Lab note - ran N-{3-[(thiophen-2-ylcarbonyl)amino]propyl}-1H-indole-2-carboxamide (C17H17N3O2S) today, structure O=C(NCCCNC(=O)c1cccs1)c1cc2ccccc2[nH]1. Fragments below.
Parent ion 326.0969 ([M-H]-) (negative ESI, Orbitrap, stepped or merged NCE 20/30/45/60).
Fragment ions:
326.097 (100, C17H16N3O2S-), 242.093 (45, C13H12N3O2-), 199.087 (12, C12H11N2O-), 171.056 (2, C10H7N2O-), 116.050 (15, C8H6N-), 82.995 (37, C4H3S-), 41.998 (36, CNO-)
